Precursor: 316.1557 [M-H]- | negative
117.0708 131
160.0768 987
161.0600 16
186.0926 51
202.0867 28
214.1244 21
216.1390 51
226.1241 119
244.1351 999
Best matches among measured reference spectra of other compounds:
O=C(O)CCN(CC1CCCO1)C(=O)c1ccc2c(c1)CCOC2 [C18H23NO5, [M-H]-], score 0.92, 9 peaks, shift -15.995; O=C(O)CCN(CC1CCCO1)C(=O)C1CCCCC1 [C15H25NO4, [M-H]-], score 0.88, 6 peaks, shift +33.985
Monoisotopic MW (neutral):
317.1627
Formulas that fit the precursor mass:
C18H23NO4 (+0.8 ppm), C19H24FNS (+5.1 ppm), C10H24FN3O7 (+9.9 ppm); 27 CHNOPSFCl formulas within 10 ppm
Molecular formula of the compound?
C18H23NO4
Fragment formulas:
244.1351 C15H18NO2-, 226.1241 C15H16NO-, 186.0926 C12H12NO-, 160.0768 C10H10NO-, 117.0708 C9H9-
Double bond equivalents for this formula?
8
Which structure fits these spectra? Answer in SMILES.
O=C(O)CCN(CC1CCCO1)C(=O)c1ccc2c(c1)CCC2
Instrument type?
Bruker timsTOF Pro 2
Collision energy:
40 eV
CCS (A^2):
184.7
